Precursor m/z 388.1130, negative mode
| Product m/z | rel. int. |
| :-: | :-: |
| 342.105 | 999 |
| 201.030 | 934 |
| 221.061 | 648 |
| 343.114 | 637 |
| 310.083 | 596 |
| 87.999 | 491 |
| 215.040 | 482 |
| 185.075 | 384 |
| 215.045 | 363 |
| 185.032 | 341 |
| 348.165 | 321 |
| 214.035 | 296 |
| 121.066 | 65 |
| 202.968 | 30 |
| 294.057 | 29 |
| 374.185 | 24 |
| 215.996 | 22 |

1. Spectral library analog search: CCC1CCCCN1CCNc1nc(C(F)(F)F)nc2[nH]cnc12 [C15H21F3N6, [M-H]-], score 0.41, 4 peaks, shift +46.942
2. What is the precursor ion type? [M+HCOO]-
3. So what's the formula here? C15H16F3N3O3
4. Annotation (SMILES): COC1CC(CO)N(C(=O)c2ccc3nc(C(F)(F)F)cn3c2)C1
5. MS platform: Bruker timsTOF Pro 2
6. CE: 40 eV
7. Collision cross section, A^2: 195.6
